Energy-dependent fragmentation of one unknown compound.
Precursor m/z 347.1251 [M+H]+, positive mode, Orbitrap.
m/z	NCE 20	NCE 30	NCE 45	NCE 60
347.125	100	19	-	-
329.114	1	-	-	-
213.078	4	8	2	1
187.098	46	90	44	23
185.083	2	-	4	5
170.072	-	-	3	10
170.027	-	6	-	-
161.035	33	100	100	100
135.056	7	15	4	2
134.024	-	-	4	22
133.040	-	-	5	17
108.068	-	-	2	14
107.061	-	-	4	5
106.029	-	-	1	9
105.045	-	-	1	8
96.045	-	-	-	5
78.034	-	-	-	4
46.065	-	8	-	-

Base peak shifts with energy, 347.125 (C18H15N6O2+) first, then 161.035 (C8H5N2O2+) at the top of the ramp.
FRAGMENTS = 187.098 C10H11N4+, 161.035 C8H5N2O2+, 135.056 C7H7N2O+, 133.040 C7H5N2O+, 108.068 C6H8N2+
FORMULA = C18H14N6O2
SMILES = O=C(Nc1ccc(Nc2ncccn2)cc1)c1cn[nH]c1-c1ccco1
NAME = 5-(furan-2-yl)-N-{4-[(pyrimidin-2-yl)amino]phenyl}-1H-pyrazole-4-carboxamide
